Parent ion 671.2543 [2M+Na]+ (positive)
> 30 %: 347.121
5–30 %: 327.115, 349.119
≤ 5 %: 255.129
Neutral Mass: 324.1319
Formula: C13H22F2N2O3S
Precursor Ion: C26H44F4N4NaO6S2+
Instrument: Bruker timsTOF Pro 2
Collision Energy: 60 eV
Ccs: 239.0
